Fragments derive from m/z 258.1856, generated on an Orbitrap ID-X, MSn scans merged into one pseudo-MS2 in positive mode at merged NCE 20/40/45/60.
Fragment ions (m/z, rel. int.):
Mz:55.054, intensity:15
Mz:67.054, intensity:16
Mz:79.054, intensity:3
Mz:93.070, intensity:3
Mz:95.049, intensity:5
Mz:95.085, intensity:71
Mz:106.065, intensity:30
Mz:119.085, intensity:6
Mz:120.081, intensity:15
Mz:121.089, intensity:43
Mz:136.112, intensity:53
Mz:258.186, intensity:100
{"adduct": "[M+H]+", "formula": "C17H23NO", "smiles": "Cc1cc(C)c(NC(=O)C2CC3CCC2C3)c(C)c1"}
